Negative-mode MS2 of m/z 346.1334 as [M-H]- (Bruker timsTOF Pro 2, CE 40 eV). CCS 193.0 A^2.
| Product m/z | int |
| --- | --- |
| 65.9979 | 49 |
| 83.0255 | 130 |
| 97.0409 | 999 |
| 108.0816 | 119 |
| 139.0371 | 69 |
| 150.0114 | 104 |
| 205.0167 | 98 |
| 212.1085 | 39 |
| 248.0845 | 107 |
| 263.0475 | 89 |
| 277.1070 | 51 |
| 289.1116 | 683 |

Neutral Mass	347.1401
Precursor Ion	C18H21ClN3O2-
Fragments	263.0475 C12H10ClN3O2-, 248.0845 C14H15ClNO-, 150.0114 C8H5ClN-, 139.0371 C5H5N3O2-, 108.0816 C7H10N-, 97.0409 C4H5N2O-, 83.0255 C3H3N2O-, 65.9979 C3NO-
Formula	C18H22ClN3O2
Rdbe	9
Groups	amide, benzene ring, aryl chloride
Smiles	Cc1nnc(CC(=O)NC(c2cccc(Cl)c2)C2CCCCC2)o1
